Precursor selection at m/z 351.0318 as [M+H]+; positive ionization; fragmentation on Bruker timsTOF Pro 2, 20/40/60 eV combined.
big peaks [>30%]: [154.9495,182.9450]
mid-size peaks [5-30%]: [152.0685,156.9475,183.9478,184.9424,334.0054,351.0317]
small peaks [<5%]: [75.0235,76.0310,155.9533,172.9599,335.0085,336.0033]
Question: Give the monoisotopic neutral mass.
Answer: 350.0242
Question: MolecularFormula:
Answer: C13H14BrF3N2O
Question: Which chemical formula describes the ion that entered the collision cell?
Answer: C13H15BrF3N2O+
Question: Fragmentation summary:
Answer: 334.0054 C13H12BrF3NO+; 182.9450 C7H4BrO+; 154.9495 C6H4Br+
Question: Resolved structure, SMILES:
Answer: NC1CCC(C(F)(F)F)N(C(=O)c2cccc(Br)c2)C1
Question: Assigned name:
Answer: 1-(3-bromobenzoyl)-6-(trifluoromethyl)piperidin-3-amine
